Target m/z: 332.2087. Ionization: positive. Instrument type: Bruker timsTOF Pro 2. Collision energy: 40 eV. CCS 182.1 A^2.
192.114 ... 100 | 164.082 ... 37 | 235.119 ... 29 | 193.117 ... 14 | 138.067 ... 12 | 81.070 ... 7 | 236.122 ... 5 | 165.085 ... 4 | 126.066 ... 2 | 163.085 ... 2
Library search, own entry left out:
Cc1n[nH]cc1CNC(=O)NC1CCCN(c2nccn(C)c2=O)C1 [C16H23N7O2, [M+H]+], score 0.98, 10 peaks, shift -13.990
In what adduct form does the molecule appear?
[M+H]+
Proposed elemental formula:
C17H25N5O2
Candidate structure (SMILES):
Cn1ccnc(N2CCCC(NC(=O)NC3C=CCCC3)C2)c1=O
What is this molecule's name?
1-(cyclohex-2-en-1-yl)-3-[1-(4-methyl-3-oxo-3,4-dihydropyrazin-2-yl)piperidin-3-yl]urea
